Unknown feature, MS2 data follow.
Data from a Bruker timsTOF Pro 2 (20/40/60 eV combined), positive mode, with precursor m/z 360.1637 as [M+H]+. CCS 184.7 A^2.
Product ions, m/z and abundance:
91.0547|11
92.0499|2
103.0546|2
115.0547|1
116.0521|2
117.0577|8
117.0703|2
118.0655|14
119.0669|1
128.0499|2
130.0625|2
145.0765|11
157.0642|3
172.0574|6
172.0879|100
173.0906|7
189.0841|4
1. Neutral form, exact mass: 359.1558
2. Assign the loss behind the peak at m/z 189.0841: C10H9N3
3. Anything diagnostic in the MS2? 91.0547 = benzyl/tropylium
4. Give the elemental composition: C18H19F2N5O
5. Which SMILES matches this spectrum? c1cc(-n2cncn2)ccc1C(C)NCc1cccnc1OCC(F)F
6. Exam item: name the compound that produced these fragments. {[2-(2,2-difluoroethoxy)pyridin-3-yl]methyl}({1-[4-(1H-1,2,4-triazol-1-yl)phenyl]ethyl})amine
